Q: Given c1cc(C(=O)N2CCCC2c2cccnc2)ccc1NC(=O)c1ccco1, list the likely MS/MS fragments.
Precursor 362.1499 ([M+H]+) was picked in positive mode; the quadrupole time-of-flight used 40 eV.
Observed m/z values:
peakList = [(95.013, 15, "C5H3O2+"), (121.029, 41), (132.081, 2, "C9H10N+"), (147.093, 5, "C9H11N2+"), (149.108, 9, "C9H13N2+"), (214.050, 100, "C12H8NO3+"), (344.140, 8, "C21H18N3O2+"), (362.150, 3, "C21H20N3O3+")]
CCS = 182.6
